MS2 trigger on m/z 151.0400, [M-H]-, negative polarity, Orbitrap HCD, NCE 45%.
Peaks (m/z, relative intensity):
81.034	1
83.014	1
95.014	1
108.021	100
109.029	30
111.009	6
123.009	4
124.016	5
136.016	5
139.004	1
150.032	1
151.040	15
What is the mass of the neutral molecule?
152.0473
Give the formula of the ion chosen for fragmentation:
C8H7O3-
Fragment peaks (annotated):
136.016 C7H4O3-; 109.029 C6H5O2-; 108.021 C6H4O2-
Fragment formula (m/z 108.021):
C6H4O2-
What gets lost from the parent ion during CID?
CH3 (a methyl radical) to 136.016
Write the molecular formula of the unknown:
C8H8O3
Unsaturation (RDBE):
5
Chemical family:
Carbonyl compounds
Contained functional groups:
ketone; phenol; benzene ring
Compound:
3',4'-Dihydroxyacetophenone
Give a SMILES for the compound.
CC(=O)c1ccc(O)c(O)c1
